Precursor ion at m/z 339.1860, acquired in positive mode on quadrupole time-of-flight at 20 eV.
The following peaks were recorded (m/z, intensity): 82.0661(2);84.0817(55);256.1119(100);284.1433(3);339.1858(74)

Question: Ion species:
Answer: [M+H]+
Question: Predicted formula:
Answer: C16H26N4O2S
Question: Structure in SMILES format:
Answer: CCn1nc(C2CC2)cc1S(=O)(=O)N(C1CCNCC1)C1CC1
Question: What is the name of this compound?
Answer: N,3-dicyclopropyl-1-ethyl-N-(piperidin-4-yl)-1H-pyrazole-5-sulfonamide
